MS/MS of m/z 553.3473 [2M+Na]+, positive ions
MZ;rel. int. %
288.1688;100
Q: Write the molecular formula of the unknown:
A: C14H23N3O2
Q: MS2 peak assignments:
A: 288.1688 C14H23N3NaO2+
Q: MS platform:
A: Bruker timsTOF Pro 2
Q: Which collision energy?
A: 20 eV
Q: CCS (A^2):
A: 228.0
